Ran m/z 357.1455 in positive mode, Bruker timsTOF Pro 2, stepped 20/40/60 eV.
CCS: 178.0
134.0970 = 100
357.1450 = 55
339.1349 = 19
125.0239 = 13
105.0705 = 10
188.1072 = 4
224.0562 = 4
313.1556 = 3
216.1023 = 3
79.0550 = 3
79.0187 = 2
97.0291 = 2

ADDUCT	[M+H]+
FORMULA	C19H20N2O5
PRECURSOR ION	C19H21N2O5+
SMILES	Cc1cccc(N2CC(C(=O)NCc3ccc(C(=O)O)o3)CC2=O)c1C
